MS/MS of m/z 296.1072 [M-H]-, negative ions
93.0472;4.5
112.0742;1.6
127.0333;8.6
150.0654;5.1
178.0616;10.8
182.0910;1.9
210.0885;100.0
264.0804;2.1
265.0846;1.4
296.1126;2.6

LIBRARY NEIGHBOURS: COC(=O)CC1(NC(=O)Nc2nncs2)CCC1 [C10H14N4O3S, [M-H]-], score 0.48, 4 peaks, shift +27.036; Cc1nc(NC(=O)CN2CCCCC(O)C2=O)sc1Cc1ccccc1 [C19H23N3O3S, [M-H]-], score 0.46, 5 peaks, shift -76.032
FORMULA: C13H19N3O3S
SMILES: C1CCN(C(=O)C(=O)Nc2nc(C)c(C)s2)CC1OC
INSTRUMENT: Bruker timsTOF Pro 2
COLLISION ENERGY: 40 eV
CCS: 171.4
